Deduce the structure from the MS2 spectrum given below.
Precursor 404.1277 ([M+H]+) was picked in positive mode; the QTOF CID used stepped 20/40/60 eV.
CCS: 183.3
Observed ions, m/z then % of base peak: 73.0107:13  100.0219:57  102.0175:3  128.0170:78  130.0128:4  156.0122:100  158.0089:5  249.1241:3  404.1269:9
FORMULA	C19H21N3O5S
GROUPS	amide, benzene ring, morpholine, thiazole
SMILES	Cc1csc(=O)n1CC(=O)N1CC(C(=O)N2CCOCC2)Oc2ccccc21
